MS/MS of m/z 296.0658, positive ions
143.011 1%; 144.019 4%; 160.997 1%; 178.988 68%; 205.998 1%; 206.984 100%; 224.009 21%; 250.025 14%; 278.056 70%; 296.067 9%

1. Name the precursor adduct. [M+H]+
2. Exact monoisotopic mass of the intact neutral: 295.0587
3. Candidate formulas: C12H13ClF3NO2 (-0.6 ppm), C9H18N3O2PS2 (+2.4 ppm), C7H11ClFN7O3 (-3.6 ppm); 49 CHNOPSFCl formulas within 10 ppm
4. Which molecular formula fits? C12H13ClF3NO2
5. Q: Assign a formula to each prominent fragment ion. 278.056 C12H12ClF3NO+, 224.009 C8H6ClF3NO+, 206.984 C8H3ClF3O+
6. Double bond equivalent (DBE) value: 5
7. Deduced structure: CC(CCO)NC(=O)c1cc(Cl)cc(C(F)(F)F)c1
8. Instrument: Bruker timsTOF Pro 2
9. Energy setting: stepped 20/40/60 eV
10. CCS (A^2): 165.0
